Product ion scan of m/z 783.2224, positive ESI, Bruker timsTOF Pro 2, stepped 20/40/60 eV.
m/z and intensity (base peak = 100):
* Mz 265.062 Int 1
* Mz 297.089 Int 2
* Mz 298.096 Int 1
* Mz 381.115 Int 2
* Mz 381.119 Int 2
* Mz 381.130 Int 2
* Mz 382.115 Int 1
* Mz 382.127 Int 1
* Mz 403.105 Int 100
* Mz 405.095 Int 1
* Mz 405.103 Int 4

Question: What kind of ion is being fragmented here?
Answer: [2M+Na]+
Question: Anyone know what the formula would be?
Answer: C16H20N4O5S
Question: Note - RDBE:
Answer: 9
